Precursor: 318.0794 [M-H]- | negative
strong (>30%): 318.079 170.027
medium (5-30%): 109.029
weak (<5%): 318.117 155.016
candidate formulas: C13H15F2NO6 (-0.2 ppm), C17H18FNS2 (+0.6 ppm), C12H10F5N5 (+3.3 ppm), C16H17NO4S (-3.6 ppm), C10H16F3NO7 (-3.8 ppm); 31 CHNOPSFCl formulas within 5 ppm
formula: C16H17NO4S
precursor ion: C16H16NO4S-
smiles: Cc1ccc(S(=O)(=O)NCC2COc3ccccc3O2)cc1
instrument: Orbitrap ID-X
collision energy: NCE 20
